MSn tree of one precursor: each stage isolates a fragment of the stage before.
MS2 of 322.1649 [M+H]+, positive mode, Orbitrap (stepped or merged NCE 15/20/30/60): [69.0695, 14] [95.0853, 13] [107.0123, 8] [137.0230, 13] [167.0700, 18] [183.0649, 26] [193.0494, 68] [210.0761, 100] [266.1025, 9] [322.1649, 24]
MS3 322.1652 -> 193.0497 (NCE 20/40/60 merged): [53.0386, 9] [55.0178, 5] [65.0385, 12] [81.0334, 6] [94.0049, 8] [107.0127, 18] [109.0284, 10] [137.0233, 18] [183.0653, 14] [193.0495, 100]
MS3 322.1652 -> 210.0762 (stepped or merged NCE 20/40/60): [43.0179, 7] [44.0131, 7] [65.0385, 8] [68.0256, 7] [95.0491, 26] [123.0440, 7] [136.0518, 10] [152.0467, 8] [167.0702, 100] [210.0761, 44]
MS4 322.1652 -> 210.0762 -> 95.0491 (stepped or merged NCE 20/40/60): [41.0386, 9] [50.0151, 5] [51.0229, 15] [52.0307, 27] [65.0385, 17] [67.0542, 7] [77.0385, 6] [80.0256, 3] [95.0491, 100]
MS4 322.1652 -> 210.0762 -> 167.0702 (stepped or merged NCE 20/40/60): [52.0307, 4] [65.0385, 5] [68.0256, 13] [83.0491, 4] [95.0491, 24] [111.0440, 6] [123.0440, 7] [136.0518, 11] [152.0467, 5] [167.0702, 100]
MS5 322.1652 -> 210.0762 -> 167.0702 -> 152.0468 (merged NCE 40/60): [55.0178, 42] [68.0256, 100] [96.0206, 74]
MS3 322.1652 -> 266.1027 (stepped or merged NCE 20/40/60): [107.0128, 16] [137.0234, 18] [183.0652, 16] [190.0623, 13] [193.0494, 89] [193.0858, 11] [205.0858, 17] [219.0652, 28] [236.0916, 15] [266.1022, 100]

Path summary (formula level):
C17H24NO5+ -(C7H15NO)-> C10H9O4+
C17H24NO5+ -(C7H12O)-> C10H12NO4+ -(C4H5NO3)-> C6H7O+
C17H24NO5+ -(C7H12O)-> C10H12NO4+ -(CHNO)-> C9H11O3+ -(CH3)-> C8H8O3+
C17H24NO5+ -(C4H8)-> C13H16NO5+
FORMULA	C17H23NO5
SMILES	COc1cc(C(=O)NC2CCOC(C)(C)C2)cc2c1OCCO2
